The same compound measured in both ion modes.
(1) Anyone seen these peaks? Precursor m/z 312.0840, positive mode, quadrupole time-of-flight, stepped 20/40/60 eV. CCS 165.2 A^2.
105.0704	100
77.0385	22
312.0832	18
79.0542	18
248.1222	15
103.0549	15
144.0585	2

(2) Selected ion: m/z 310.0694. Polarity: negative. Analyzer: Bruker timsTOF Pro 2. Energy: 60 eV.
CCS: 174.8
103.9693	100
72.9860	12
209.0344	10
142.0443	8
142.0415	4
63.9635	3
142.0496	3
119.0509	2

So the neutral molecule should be 311.0767 from 312.0840 as [M+H]+; 311.0767 from 310.0694 as [M-H]-.
1. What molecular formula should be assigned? C13H17N3O2S2
2. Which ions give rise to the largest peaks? from the [M+H]+ precursor, 105.0704 C8H9+, 103.0549 C8H7+, 79.0542 C6H7+, 77.0385 C6H5+
3. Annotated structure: CC(C)c1nnc(NS(=O)(=O)CCc2ccccc2)s1
